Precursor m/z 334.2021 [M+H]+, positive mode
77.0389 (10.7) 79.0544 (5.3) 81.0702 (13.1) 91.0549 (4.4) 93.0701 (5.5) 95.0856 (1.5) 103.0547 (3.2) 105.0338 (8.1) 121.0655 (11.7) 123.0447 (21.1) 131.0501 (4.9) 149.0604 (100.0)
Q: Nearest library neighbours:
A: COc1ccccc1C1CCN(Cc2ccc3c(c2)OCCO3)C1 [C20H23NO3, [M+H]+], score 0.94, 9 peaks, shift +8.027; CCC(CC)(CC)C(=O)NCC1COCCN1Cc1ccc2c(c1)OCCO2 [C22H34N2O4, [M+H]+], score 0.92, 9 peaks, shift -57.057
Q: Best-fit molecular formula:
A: C19H27NO4
Q: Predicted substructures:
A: amide, benzene ring
Q: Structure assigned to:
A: 2-(2,3-dihydro-1,4-benzodioxin-6-yl)-N-[2-(2-methylpropyl)oxan-3-yl]acetamide
Q: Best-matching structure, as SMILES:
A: CC(C)CC1OCCCC1NC(=O)Cc1ccc2c(c1)OCCO2
Q: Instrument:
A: Bruker timsTOF Pro 2
Q: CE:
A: 60 eV
Q: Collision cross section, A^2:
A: 184.9
